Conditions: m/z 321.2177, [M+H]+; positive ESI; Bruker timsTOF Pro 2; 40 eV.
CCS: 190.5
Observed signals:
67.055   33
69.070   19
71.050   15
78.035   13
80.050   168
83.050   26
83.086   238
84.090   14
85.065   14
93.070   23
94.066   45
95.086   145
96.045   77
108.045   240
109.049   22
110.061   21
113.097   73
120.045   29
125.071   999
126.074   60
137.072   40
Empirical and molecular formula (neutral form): C18H28N2O3
Degree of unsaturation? 6
Structure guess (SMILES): CC1(C)COCCC1NCc1ccnc(OC2CCOCC2)c1
